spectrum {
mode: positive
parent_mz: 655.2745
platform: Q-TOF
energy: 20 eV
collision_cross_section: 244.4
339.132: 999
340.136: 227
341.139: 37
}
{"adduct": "[2M+Na]+", "neutral_mass": "316.1423", "formula": "C17H20N2O4", "fragments": "339.132 C17H20N2NaO4+"}
